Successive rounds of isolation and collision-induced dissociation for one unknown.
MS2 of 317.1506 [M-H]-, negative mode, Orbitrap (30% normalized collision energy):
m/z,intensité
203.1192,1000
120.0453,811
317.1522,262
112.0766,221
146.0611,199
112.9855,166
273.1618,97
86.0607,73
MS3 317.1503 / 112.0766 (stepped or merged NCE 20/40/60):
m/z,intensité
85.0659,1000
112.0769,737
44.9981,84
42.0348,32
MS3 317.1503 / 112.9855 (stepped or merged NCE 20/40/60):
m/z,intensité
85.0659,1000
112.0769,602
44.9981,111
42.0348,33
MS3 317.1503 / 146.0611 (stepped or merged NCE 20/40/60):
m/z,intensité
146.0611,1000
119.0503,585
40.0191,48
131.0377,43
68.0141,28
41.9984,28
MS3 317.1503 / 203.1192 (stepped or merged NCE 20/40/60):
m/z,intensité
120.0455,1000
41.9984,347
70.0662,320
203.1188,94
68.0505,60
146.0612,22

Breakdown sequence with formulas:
C17H21N2O4-, minus C11H11NO3 gives C6H10NO-
C17H21N2O4-, minus C8H13NO3 gives C9H8NO-
C17H21N2O4-, minus C5H6O3 gives C12H15N2O-
- Give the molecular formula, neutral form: C17H22N2O4
- Structure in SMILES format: CC(C)C(=O)N1CCCN(C(=O)c2cccc(C(=O)O)c2)CC1
